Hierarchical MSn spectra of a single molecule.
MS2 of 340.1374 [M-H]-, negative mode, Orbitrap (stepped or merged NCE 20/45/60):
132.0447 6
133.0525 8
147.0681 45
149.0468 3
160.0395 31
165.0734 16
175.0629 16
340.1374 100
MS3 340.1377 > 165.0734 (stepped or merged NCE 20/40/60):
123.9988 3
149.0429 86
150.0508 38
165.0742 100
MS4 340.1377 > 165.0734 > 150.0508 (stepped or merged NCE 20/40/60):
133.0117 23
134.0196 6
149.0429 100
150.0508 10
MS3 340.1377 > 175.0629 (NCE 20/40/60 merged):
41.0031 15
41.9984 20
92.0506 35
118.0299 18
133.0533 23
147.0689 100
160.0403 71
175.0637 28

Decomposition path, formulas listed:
C20H22NO2S- -(C10H9NO2)-> C10H13S- -(CH3)-> C9H10S-
C20H22NO2S- -(C10H13S)-> C10H9NO2-
1. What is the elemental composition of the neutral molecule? C20H23NO2S
2. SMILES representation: CC(=O)Nc1ccc(C(=O)CSc2ccc(C(C)(C)C)cc2)cc1
